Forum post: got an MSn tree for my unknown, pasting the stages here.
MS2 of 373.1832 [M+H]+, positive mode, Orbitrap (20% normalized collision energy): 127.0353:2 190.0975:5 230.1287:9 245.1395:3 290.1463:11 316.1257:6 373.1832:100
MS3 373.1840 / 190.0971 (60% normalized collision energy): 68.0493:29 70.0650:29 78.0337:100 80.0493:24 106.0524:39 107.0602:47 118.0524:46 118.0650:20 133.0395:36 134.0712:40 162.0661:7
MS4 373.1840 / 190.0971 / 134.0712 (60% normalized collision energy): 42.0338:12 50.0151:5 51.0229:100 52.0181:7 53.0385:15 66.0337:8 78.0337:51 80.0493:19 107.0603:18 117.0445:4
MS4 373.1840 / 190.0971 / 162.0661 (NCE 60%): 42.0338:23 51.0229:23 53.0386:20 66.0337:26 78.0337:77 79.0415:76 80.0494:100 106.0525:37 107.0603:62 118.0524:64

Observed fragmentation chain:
C20H23F2N4O+, minus C10H11F2N gives C10H12N3O+, minus C3H4O gives C7H8N3+
C20H23F2N4O+, minus C10H11F2N gives C10H12N3O+, minus C2H4 gives C8H8N3O+
{"formula": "C20H22F2N4O", "smiles": "c1cc(CNC2CCN(c3ccc(C(=O)NC4CC4)cn3)C2)cc(F)c1F", "name": "N-CYCLOPROPYL-6-(3-{[(3,4-DIFLUOROPHENYL)METHYL]AMINO}PYRROLIDIN-1-YL)PYRIDINE-3-CARBOXAMIDE"}
